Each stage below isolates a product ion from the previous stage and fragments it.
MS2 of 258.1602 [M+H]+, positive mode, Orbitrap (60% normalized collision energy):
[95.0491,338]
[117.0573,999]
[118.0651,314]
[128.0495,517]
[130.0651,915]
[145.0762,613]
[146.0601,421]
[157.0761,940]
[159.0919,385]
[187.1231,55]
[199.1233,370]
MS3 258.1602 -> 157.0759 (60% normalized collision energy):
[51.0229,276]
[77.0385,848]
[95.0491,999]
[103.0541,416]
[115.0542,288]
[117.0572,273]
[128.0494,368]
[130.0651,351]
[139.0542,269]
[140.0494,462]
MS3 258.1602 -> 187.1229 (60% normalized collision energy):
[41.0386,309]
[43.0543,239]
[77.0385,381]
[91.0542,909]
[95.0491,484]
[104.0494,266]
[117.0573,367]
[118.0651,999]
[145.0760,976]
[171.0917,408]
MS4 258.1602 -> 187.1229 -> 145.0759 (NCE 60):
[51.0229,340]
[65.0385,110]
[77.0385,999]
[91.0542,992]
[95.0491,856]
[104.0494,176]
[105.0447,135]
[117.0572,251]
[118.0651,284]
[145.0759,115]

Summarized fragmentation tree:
C15H20N3O+ -(C5H11NO)-> C10H9N2+
C15H20N3O+ -(C3H5NO)-> C12H15N2+ -(C3H6)-> C9H9N2+
FORMULA: C15H19N3O
SMILES: CC(=O)NCc1cn(-c2ccccc2)nc1C(C)C
